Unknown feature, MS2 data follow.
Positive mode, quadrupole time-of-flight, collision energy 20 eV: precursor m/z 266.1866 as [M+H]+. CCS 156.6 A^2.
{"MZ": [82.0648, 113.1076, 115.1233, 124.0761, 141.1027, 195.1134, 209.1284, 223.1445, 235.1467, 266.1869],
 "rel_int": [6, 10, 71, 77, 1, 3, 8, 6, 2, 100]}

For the [M+H]+ case the neutral comes to 266.1866 - 1.0073 = 265.1793 Da.
Candidates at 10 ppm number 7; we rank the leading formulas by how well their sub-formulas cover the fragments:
C14H23N3O2 +1.1 ppm, 92%
C9H24ClN7 +4.3 ppm, 48%
C7H20FN9O +6.9 ppm, 45%
C7H23N9S -1.5 ppm, 44%
C11H24FN3O3 -3.2 ppm, 44%
Best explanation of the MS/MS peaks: C14H23N3O2 (+1.1 ppm, RDBE 5).
Given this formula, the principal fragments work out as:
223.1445 C12H19N2O2+, loss of C2H5N
209.1284 C11H17N2O2+, loss of C3H7N
195.1134 C10H15N2O2+, loss of C4H9N
124.0761 C7H10NO+, loss of C7H14N2O
115.1233 C6H15N2+, loss of C8H9NO2
113.1076 C6H13N2+, loss of C8H11NO2
82.0648 C5H8N+, loss of C9H16N2O2
The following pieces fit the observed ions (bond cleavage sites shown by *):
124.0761 *C(C)c1c(C)noc1C
115.1233 *N1CCN(C)CC1C
113.1076 *N1CCN(C)CC1C
82.0648 *CN(C)CC(*)C
Answer: C14H23N3O2, Cc1noc(C)c1C(C)C(=O)N1CCN(C)CC1C
